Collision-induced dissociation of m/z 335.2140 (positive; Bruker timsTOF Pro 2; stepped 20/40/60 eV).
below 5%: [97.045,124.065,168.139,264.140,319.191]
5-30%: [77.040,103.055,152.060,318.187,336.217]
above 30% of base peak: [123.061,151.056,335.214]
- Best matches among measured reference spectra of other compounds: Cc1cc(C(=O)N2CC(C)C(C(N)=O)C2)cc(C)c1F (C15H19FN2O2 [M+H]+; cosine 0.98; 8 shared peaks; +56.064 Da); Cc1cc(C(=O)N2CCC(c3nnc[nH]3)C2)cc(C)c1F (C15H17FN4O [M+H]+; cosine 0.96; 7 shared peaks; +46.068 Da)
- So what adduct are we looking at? [M+H]+
- Monoisotopic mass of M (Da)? 334.2057
- Candidate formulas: C20H31O2P (+1.7 ppm), C19H27FN2O2 (+3.2 ppm), C16H28F6 (-8.4 ppm), C24H27F (-8.8 ppm), C18H35ClOS (-8.9 ppm); 21 CHNOPSFCl formulas within 10 ppm
- Based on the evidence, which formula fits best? C19H27FN2O2
- Interpreted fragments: 151.056 C9H8FO+; 123.061 C8H8F+; 103.055 C8H7+
- Deduced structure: Cc1cc(C(=O)N2CCC(C3CC(N)CCO3)CC2)cc(C)c1F
